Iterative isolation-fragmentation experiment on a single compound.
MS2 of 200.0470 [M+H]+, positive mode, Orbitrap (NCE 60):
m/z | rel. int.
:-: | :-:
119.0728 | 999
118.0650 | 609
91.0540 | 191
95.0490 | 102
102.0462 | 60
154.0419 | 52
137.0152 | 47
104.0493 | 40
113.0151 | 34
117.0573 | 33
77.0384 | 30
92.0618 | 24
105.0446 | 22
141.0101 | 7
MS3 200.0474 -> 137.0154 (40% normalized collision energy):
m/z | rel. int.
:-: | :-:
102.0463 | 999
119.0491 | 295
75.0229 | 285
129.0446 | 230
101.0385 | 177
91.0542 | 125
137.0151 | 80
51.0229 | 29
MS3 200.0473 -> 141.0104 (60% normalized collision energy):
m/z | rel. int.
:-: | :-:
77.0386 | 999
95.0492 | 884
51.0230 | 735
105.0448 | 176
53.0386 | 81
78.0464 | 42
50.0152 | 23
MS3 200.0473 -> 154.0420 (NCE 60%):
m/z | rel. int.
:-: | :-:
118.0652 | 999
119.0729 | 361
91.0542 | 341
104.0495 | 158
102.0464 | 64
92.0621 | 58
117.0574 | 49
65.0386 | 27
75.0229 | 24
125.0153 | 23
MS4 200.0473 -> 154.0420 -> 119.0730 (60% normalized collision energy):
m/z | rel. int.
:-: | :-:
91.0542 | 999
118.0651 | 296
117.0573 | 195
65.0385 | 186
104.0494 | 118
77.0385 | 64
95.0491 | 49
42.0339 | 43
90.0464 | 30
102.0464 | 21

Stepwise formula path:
C9H11ClNO2+ -(CH5NO2)-> C8H6Cl+
C9H11ClNO2+ -(C2H5NO)-> C7H6ClO+
C9H11ClNO2+ -(CH2O2)-> C8H9ClN+ -(Cl)-> C8H9N+
What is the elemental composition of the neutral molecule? C9H10ClNO2. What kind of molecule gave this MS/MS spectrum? Organic acids and derivatives > Carboxylic acids and derivatives > Amino acids, peptides, and analogues. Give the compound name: Fenclonine. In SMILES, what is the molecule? NC(Cc1ccc(Cl)cc1)C(=O)O.
